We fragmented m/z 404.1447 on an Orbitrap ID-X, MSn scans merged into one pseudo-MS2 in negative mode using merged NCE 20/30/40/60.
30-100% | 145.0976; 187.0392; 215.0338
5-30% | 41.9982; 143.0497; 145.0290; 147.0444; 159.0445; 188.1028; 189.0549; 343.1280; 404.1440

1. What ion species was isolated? [M-H]-
2. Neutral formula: C19H23N3O7
3. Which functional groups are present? carboxylic acid; amide; phenol; urea; benzene ring
4. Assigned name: EiM07-28582
5. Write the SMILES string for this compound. Cc1c(CC(=O)NC(CCCCNC(N)=O)C(=O)O)c(=O)oc2cc(O)ccc12
